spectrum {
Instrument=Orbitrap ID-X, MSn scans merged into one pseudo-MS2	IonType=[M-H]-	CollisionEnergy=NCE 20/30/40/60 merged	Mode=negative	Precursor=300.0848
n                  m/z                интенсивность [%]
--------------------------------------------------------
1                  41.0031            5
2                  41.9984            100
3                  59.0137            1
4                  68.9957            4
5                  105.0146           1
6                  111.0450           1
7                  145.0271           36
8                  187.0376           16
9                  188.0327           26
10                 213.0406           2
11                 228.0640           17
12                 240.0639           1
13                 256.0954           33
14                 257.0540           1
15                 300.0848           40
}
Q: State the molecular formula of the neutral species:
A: C14H14F3NO3
Q: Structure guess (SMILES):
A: FC(F)(F)c1cccc(C(=O)NC2(CC(=O)O)CCC2)c1
